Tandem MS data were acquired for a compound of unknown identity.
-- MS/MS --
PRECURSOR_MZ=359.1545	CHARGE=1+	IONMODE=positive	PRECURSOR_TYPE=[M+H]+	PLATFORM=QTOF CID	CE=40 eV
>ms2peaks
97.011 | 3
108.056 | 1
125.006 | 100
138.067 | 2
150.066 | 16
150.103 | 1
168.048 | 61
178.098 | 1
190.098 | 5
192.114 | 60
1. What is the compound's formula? C18H22N4O2S
2. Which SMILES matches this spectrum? Cc1ccsc1C(=O)N1CCOC(c2ccnc(N3CCCC3)n2)C1
